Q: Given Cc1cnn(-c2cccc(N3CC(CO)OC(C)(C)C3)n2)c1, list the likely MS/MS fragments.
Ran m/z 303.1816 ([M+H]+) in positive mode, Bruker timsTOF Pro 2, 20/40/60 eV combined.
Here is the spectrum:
132.070	60
158.074	61
175.099	55
187.099	246
201.115	59
225.115	52
229.146	58
231.125	89
241.146	87
285.172	71
303.183	999
